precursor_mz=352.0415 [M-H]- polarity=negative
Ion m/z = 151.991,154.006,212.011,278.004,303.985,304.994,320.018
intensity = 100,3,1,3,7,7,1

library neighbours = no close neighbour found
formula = C16H16ClNO4S
smiles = COC(=O)C(NC(=O)Cc1ccsc1)c1ccc(OC)c(Cl)c1
instrument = Bruker timsTOF Pro 2
collision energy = 40 eV
ccs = 179.4
